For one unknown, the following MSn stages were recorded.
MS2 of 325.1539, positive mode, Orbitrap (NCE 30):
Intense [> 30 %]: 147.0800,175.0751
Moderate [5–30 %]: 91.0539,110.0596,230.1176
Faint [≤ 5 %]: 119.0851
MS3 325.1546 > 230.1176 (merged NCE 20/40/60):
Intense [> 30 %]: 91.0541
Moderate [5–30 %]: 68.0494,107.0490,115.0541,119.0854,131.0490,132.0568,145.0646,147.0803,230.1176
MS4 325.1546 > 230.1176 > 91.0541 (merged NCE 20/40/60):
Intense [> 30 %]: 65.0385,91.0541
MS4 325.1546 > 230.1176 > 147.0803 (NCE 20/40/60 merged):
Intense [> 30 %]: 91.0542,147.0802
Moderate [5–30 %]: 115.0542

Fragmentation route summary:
C19H21N2O3+ -(C5H5NO)-> C14H16NO2+ -(C7H9NO2)-> C7H7+
C19H21N2O3+ -(C5H5NO)-> C14H16NO2+ -(C4H5NO)-> C10H11O+
{"adduct": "[M+H]+", "formula": "C19H20N2O3", "name": "4-({1-[1-(2-methoxyphenyl)cyclopropanecarbonyl]azetidin-3-yl}oxy)pyridine", "smiles": "COc1ccccc1C1(C(=O)N2CC(Oc3ccncc3)C2)CC1"}
